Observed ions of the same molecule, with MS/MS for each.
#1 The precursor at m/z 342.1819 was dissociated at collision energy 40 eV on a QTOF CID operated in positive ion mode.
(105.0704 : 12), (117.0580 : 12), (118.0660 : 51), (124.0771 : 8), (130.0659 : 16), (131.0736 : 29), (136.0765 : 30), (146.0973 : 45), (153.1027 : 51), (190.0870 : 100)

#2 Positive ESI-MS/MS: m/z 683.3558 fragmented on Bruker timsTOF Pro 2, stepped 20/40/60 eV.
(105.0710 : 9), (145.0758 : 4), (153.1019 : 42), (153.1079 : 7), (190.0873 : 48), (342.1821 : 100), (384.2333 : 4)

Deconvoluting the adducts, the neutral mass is 341.1746 from 342.1819 as [M+H]+; 341.1743 from 683.3558 as [2M+H]+.
{"formula": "C19H23N3O3", "fragments": "from the [M+H]+ precursor, 190.0870 C11H12NO2+; 153.1027 C8H13N2O+; 146.0973 C10H12N+; 136.0765 C8H10NO+; 118.0660 C8H8N+", "smiles": "CC(NCc1noc2c1CCCC2)c1cccc(N2CCOC2=O)c1"}
